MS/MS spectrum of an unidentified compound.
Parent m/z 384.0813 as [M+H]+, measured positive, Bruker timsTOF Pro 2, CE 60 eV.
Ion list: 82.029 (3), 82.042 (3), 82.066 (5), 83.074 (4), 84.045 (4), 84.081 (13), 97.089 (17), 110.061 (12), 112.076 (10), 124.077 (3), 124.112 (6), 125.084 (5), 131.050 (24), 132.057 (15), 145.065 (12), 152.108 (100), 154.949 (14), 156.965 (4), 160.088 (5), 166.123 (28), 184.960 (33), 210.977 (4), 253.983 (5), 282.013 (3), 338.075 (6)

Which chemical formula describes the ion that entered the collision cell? C17H23BrNO4+. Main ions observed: 184.960 C7H6BrO+, 166.123 C10H16NO+, 154.949 C6H4Br+, 152.108 C9H14NO+, 132.057 C9H8O+, 131.050 C9H7O+, 97.089 C6H11N+, 84.081 C5H10N+. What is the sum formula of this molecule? C17H22BrNO4. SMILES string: CC(CC(=O)O)CC(=O)N1CCC(Oc2cccc(Br)c2)CC1.
